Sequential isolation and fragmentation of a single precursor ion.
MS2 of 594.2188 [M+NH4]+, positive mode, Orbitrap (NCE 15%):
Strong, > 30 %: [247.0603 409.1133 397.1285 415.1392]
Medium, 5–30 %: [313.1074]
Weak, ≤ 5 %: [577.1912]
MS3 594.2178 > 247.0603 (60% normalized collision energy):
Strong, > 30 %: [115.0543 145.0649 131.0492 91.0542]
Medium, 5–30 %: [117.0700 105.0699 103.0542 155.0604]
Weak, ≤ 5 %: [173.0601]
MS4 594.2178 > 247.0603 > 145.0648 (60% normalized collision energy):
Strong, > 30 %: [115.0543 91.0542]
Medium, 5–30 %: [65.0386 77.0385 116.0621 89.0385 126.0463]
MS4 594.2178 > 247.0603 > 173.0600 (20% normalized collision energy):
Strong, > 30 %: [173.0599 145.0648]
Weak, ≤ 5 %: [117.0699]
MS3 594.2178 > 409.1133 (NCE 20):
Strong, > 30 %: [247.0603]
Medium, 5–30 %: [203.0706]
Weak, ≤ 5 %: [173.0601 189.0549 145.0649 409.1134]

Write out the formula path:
C28H36NO13+ -(C15H25NO8)-> C13H11O5+ -(C3H2O4)-> C10H9O+
C28H36NO13+ -(C15H25NO8)-> C13H11O5+ -(C2H2O3)-> C11H9O2+
C28H36NO13+ -(C9H15NO3)-> C19H21O10+
formula: C28H32O13
np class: Shikimates and Phenylpropanoids > Lignans
name: (-)-beta-Peltatin-5-o-beta-D-glucopyranoside
smiles: c1(OC)c(OC)cc(C2c3cc4c(c(OC5OC(CO)C(O)C(O)C5O)c3CC3COC(=O)C32)OCO4)cc1OC
reported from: Podophyllum peltatum
